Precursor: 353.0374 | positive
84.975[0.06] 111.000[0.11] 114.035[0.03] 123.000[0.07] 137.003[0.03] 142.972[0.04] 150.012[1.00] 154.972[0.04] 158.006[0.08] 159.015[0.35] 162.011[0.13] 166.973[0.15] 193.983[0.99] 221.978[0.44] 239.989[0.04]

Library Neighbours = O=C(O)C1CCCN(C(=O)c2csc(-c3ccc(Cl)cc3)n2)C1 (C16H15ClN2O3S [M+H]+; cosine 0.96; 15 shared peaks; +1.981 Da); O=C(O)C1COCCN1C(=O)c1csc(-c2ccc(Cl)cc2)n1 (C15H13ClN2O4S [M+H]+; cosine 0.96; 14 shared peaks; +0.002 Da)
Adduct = [M+H]+
Candidate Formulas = C12H11ClF6O3 (+0.1 ppm), C11H17N2O5PS2 (-4.3 ppm), C15H13ClN2O4S (+4.7 ppm), C12H15F2N2O2PS2 (+5.9 ppm); 151 CHNOPSFCl formulas within 10 ppm
Formula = C15H13ClN2O4S
Rdbe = 10
Smiles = O=C(O)C1CN(C(=O)c2csc(-c3ccc(Cl)cc3)n2)CCO1
Instrument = Bruker timsTOF Pro 2
Collision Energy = 60 eV
Ccs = 177.1
